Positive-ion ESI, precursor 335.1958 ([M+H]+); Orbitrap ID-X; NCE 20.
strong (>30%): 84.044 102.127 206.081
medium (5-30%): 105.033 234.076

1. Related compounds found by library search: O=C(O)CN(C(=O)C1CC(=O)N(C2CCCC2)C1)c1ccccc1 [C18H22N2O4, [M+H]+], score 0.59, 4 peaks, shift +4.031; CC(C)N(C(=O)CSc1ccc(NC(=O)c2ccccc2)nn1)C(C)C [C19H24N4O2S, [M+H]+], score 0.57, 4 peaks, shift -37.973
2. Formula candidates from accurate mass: C13H27ClN6O2 (+0.4 ppm), C12H27N6O3P (+0.9 ppm), C19H27FN2S (+1.9 ppm), C18H26N2O4 (-2.2 ppm), C18H32ClFS (-3.6 ppm); 12 CHNOPSFCl formulas within 5 ppm
3. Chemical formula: C18H26N2O4
4. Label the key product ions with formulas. 206.081 C11H12NO3+, 102.127 C6H16N+, 84.044 C4H6NO+
5. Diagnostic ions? 105.033 = benzoyl
6. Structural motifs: carboxylic acid; amide; benzene ring
7. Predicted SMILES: CCCN(CCC)C(=O)C(CCC(=O)O)NC(=O)c1ccccc1
8. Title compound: proglumide
